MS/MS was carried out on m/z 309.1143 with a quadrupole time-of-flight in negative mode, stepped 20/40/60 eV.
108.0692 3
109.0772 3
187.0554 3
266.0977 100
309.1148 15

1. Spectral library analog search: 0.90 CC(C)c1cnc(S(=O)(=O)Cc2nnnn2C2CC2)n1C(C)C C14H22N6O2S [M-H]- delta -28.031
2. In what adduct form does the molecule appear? [M-H]-
3. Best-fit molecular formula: C12H18N6O2S
4. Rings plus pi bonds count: 7
5. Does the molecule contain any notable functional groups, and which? sulfone; imidazole
6. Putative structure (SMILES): CC(C)c1cnc(S(=O)(=O)Cc2nnnn2C2CC2)n1C
